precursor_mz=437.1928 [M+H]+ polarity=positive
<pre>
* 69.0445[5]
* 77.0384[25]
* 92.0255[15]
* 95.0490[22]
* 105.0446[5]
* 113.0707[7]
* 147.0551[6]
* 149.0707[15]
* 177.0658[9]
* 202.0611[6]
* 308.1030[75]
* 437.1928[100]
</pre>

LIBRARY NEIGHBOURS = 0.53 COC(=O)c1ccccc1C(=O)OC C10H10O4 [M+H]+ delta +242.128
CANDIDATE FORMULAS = C22H24N6O4 (-0.9 ppm), C22H27ClF2N4O (+3.2 ppm), C18H32ClF3O6 (+3.6 ppm), C11H27ClF2N10O4 (-4.1 ppm); 93 CHNOPSFCl formulas within 5 ppm
FORMULA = C22H24N6O4
FRAGMENTS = 95.0490 C6H7O+, 92.0255 C6H4O+, 77.0384 C6H5+
SMILES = C1COCCN1c1nc(Nc2ccc(C(=O)OC)cc2)nc(Nc2cccc(OC)c2)n1
INSTRUMENT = Orbitrap ID-X, MSn scans merged into one pseudo-MS2
COLLISION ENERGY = merged NCE 20/40/60
